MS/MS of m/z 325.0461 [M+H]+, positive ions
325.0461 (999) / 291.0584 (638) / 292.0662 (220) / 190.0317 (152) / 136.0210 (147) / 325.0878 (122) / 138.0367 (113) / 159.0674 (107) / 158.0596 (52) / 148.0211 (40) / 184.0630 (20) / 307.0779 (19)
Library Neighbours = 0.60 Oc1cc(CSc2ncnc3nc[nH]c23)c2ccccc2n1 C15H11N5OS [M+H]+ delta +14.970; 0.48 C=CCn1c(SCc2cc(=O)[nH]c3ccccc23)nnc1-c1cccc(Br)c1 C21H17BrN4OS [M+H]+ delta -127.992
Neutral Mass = 324.0391
Candidate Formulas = C17H12N2OS2 (-0.9 ppm), C15H13ClO6 (-3.8 ppm), C11H14ClF5OS (+4.4 ppm); 52 CHNOPSFCl formulas within 5 ppm
Formula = C17H12N2OS2
Precursor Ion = C17H13N2OS2+
Fragments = 190.0317 C10H8NOS+, 159.0674 C10H9NO+, 158.0596 C10H8NO+, 136.0210 C7H6NS+
Smiles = O=c1cc(CSc2nc3ccccc3s2)c2ccccc2[nH]1
Name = 4-[(1,3-benzothiazol-2-ylsulfanyl)methyl]-2(1H)-quinolinone
Instrument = Orbitrap ID-X
Collision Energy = NCE 20%
